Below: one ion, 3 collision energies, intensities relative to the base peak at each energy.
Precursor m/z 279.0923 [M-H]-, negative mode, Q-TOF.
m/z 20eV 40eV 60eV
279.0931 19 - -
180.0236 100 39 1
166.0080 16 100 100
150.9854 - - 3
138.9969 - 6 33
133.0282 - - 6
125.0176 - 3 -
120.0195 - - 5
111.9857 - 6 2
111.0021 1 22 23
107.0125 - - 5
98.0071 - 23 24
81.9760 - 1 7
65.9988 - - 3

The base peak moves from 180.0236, C7H6N3OS-, at the lowest energy to 166.0080, C6H4N3OS-, at the highest.
Question: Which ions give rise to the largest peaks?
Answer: 180.0236 C7H6N3OS-; 166.0080 C6H4N3OS-
Question: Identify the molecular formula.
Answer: C12H16N4O2S
Question: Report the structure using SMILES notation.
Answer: c1(=O)c2c(C)nsc2ncn1CC(=O)NC(C)CC
